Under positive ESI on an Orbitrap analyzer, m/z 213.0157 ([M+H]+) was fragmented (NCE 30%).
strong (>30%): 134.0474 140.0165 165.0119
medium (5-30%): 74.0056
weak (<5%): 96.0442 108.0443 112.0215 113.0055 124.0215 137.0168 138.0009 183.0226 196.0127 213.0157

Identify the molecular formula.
C8H8N2OS2
Annotated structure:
CSC1=N[S+]([O-])c2ccccc2N1
